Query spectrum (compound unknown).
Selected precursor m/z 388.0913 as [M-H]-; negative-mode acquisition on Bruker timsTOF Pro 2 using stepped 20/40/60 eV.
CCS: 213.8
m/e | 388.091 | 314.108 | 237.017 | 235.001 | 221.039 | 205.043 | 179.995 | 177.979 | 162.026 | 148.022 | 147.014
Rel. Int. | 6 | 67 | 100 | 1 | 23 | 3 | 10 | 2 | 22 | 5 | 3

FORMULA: C17H19N5O2S2
SMILES: Cc1cc(NC(=O)CSc2nc3sc4c(c3c(=O)n2C)CCC4)n(C)n1
